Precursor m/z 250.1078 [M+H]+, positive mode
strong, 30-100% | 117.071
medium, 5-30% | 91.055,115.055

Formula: C13H15NO4
Smiles: O=C(NC(CO)C(=O)O)C1Cc2ccccc2C1
Instrument: Bruker timsTOF Pro 2
Collision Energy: 40 eV
Ccs: 156.0
